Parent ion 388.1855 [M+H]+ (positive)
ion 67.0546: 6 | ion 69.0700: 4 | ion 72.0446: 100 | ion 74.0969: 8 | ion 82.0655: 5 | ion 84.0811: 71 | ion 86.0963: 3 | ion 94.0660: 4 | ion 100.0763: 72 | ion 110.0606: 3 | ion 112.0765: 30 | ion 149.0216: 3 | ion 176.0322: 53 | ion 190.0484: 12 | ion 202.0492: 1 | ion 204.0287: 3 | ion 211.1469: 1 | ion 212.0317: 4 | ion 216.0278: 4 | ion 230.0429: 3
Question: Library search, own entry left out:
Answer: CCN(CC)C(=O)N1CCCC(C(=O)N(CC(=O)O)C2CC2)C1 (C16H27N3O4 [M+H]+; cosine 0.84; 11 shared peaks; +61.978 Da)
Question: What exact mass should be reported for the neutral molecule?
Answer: 387.1770
Question: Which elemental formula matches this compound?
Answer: C18H24F3N3O3
Question: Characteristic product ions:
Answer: 84.0811 = tetrahydropyridinium (piperidine type)
Question: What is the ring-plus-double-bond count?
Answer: 7
Question: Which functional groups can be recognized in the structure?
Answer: amide, urea, benzene ring, piperidine, trifluoromethyl
Question: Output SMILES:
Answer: CCN(CC)C(=O)N1CCCC(C(=O)Nc2ccc(OC(F)(F)F)cc2)C1
Question: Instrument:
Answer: Bruker timsTOF Pro 2
Question: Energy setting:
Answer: 60 eV
Question: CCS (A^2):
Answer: 193.9
